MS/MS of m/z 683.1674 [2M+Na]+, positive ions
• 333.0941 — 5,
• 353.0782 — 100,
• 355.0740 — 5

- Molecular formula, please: C16H15ClN4O2
- Which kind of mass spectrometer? Bruker timsTOF Pro 2
- CE: 20/40/60 eV combined
- CCS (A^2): 234.4
